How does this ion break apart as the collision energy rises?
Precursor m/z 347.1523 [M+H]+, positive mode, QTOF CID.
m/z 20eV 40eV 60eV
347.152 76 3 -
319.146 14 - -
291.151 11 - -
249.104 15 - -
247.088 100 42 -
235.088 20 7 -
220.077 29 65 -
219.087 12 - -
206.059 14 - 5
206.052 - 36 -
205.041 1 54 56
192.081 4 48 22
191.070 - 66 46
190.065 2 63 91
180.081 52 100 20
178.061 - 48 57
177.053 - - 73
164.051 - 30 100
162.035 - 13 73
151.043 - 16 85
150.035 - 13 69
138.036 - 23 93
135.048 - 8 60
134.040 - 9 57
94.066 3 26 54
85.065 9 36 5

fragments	219.087 C10H11N4O2+; 178.061 C8H8N3O2+; 164.051 C9H7FNO+; 162.035 C9H5FNO+; 150.035 C8H5FNO+; 138.036 C7H5FNO+; 135.048 C8H6FN+; 134.040 C8H5FN+
formula	C17H19FN4O3
smiles	CC1CN(C(=O)c2cn(CC3(C)COC3)nn2)c2cccc(F)c2O1
